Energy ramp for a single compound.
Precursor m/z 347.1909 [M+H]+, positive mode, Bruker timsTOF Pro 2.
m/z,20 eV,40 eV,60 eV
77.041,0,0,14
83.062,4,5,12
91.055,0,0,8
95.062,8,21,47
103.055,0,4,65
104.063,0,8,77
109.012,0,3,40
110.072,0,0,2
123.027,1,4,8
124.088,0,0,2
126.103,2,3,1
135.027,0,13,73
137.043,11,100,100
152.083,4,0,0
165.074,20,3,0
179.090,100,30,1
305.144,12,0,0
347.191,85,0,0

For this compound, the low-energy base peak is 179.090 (C11H15S+) and the high-energy base peak is 137.043 (C8H9S+).
- MS2 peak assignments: 305.144 C15H21N4OS+; 179.090 C11H15S+; 165.074 C10H13S+; 137.043 C8H9S+; 135.027 C8H7S+; 109.012 C6H5S+; 104.063 C8H8+; 103.055 C8H7+
- Empirical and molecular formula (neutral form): C18H26N4OS
- What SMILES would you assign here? CC(C)Sc1ccc(C(C)NC(=O)N(C)Cc2cnn(C)c2)cc1
